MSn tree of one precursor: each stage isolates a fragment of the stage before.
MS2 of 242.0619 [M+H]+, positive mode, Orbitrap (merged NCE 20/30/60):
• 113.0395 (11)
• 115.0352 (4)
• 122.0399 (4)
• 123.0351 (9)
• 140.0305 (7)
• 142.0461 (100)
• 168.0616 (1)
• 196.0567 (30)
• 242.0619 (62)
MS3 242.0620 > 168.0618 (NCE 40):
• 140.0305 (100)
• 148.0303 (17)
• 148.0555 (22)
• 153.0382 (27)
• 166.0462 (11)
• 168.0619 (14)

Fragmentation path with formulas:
C11H10F2NO3+ -(C2H2O3)-> C9H8F2N+
formula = C11H9F2NO3
smiles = O=C(O)C1CC(=O)N(c2ccc(F)cc2F)C1
